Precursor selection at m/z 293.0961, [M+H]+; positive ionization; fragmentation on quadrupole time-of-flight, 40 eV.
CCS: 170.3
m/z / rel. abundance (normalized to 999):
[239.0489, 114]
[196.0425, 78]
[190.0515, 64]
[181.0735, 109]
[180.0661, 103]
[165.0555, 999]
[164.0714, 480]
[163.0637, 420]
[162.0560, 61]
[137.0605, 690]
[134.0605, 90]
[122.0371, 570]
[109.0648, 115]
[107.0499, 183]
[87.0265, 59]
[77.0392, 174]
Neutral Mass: 292.0882
Precursor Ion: C14H17N2O3S+
Fragments: 137.0605 C8H9O2+, 122.0371 C7H6O2+, 109.0648 C7H9O+, 107.0499 C7H7O+, 77.0392 C6H5+
Diagnostic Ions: 77.0392 = phenyl
Formula: C14H16N2O3S
Rdbe: 8
Groups: methoxy; thioether; benzene ring
Smiles: COc1cc(OC)cc(-c2nnc(SC3CCC3)o2)c1
Name: 2-(cyclobutylsulfanyl)-5-(3,5-dimethoxyphenyl)-1,3,4-oxadiazole
